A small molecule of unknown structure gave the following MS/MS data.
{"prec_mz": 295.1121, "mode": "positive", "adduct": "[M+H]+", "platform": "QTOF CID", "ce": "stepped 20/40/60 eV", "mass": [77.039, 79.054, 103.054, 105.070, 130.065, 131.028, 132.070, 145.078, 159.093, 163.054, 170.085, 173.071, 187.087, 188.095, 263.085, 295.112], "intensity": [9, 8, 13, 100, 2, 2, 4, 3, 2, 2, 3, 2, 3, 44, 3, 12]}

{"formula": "C14H18N2O3S", "smiles": "COCCS(=O)Cc1noc(Cc2ccccc2C)n1"}
